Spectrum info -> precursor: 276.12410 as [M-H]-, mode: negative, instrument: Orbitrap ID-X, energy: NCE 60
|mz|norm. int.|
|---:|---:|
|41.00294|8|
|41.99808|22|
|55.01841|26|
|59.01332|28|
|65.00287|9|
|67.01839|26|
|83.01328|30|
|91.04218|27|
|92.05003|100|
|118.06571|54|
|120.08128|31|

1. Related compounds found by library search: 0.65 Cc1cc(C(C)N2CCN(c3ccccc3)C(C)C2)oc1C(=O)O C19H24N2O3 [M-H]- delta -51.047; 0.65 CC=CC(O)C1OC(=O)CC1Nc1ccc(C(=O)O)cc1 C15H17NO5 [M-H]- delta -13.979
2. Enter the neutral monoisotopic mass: 277.1314
3. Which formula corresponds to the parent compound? C15H19NO4
4. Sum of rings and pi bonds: 7
5. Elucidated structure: CCOC1CC1C(=O)Nc1ccc(CCC(=O)O)cc1
